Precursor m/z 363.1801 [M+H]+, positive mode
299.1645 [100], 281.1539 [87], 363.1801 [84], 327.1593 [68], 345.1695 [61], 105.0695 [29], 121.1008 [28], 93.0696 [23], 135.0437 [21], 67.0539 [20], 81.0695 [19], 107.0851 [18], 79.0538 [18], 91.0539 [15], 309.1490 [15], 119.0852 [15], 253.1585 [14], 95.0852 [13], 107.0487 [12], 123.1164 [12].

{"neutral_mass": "362.1729", "formula": "C20H26O6", "rdbe": "8", "np_class": "Terpenoids; Diterpenoids; Secokaurane diterpenoids", "smiles": "C1(=O)OC2CCC(C)(C)C3C(O)OCC23C2C(O)CC3CC12C(=O)C3=C", "name": "Nodosin", "reported_from": "Isodon sculponeatus, Isodon japonicus, Isodon nervosus and 9 more", "instrument": "Orbitrap ID-X", "collision_energy": "stepped or merged NCE 15/20/60"}
